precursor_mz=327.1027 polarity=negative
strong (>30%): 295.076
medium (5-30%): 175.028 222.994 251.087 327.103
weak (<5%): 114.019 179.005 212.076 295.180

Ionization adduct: [M-H]-. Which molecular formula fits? C14H20N2O5S. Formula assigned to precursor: C14H19N2O5S-. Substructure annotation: ester, amide, methoxy, sulfonamide, benzene ring. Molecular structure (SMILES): CCN(CC)S(=O)(=O)c1ccc(C(=O)NCC(=O)OC)cc1. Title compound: methyl 2-{[4-(diethylsulfamoyl)phenyl]formamido}acetate. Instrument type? Bruker timsTOF Pro 2. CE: 20 eV. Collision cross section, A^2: 182.6.
